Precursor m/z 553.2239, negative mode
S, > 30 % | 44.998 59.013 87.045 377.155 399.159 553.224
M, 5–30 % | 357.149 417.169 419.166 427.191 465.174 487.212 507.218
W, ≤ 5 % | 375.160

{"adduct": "[M+HCOO]-", "formula": "C27H34F2O7", "class": "Steroids and steroid derivatives / Pregnane steroids", "smiles": "CCCC(=O)OC1(C(=O)COC(C)=O)CCC2C3CC(F)C4=CC(=O)C=CC4(C)C3(F)C(O)CC21C", "name": "difluprednate", "instrument": "Orbitrap ID-X", "collision_energy": "NCE 20%"}
